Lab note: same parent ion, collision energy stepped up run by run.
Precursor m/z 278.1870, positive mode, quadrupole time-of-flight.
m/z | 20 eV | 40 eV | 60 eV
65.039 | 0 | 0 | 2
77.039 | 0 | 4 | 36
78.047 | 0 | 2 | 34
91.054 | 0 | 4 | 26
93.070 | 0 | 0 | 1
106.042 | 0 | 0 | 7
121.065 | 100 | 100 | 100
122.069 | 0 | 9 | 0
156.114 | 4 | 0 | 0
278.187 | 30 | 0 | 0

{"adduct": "[M+H]+", "formula": "C15H23N3O2", "smiles": "COc1ccc(CN2CCCN(CC(N)=O)CC2)cc1", "name": "2-{4-[(4-methoxyphenyl)methyl]-1,4-diazepan-1-yl}acetamide"}
